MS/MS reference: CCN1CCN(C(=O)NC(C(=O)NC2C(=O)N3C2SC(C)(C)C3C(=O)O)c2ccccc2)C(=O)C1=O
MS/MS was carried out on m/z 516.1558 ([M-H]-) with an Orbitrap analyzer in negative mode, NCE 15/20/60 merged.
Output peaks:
71.9909(116)
99.9858(51)
173.0354(21)
190.0326(28)
233.0382(999)
287.0853(31)
330.0902(676)
